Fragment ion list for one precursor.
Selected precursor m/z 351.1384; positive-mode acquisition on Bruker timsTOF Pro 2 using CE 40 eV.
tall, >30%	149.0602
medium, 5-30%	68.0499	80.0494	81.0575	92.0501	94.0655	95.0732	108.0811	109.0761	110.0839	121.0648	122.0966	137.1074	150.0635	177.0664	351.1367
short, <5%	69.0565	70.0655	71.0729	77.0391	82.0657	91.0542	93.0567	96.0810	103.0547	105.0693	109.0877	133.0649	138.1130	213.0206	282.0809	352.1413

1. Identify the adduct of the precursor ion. [M+H]+
2. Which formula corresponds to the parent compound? C17H22N2O4S
3. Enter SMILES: c1(C)cc(C(=O)O)cc(S(=O)(=O)N2CCC(N3CC=CC3)C2)c1C
